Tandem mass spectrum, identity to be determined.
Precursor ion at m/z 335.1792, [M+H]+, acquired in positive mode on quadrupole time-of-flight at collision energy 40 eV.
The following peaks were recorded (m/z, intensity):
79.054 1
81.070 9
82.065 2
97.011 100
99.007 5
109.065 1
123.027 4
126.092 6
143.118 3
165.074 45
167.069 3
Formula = C18H26N2O2S
Name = 2-{1-[1-(thiophen-2-yl)cyclohexanecarbonyl]piperidin-4-yl}acetamide
Smiles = C1CCCCC1(C(=O)N1CCC(CC(N)=O)CC1)c1cccs1
